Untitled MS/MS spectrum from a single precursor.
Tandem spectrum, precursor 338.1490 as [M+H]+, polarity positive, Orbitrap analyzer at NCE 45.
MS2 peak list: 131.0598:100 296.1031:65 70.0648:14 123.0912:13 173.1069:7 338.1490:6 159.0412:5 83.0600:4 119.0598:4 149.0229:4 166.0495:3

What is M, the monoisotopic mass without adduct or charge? 337.1426. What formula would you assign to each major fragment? 296.1031 C16H14N3O3+, 173.1069 C11H13N2+, 131.0598 C8H7N2+. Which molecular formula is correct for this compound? C19H19N3O3. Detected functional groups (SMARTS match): amide, benzene ring, imidazole. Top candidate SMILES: CC(C)n1cnc2cc(CNC(=O)c3ccc4c(c3)OCO4)ccc21. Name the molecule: N-{[1-(PROPAN-2-YL)-1H-1,3-BENZODIAZOL-5-YL]METHYL}-2H-1,3-BENZODIOXOLE-5-CARBOXAMIDE.
